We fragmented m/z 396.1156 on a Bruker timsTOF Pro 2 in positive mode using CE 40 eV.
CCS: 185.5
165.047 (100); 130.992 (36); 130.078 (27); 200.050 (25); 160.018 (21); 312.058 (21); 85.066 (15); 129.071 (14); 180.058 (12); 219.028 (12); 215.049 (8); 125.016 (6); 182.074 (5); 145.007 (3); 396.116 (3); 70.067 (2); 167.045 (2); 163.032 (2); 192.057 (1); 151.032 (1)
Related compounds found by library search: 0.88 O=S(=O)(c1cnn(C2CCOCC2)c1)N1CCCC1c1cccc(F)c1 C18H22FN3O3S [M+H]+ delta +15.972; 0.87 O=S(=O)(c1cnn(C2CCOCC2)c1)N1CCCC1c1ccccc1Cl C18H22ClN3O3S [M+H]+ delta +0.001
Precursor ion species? [M+H]+
MONOISOTOPIC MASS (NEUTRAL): 395.1070
MolecularFormula: C18H22ClN3O3S
Annotated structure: O=S(=O)(c1cnn(C2CCOCC2)c1)N1CCCC1c1cccc(Cl)c1
Compound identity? 4-{[2-(3-chlorophenyl)pyrrolidin-1-yl]sulfonyl}-1-(oxan-4-yl)-1H-pyrazole
